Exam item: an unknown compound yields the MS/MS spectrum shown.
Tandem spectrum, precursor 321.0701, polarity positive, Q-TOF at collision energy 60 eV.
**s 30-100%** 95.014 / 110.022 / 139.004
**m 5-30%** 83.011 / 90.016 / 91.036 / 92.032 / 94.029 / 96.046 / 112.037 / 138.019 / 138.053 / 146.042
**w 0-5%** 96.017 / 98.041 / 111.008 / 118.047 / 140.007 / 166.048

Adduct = [M+H]+
Formula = C12H11F3N2O5
Groups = carboxylic acid, amide, lactam, furan, trifluoromethyl
Name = 5-{[2-oxo-1-(2,2,2-trifluoroethyl)pyrrolidin-3-yl]carbamoyl}furan-2-carboxylic acid
Smiles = O=C(O)c1ccc(C(=O)NC2CCN(CC(F)(F)F)C2=O)o1
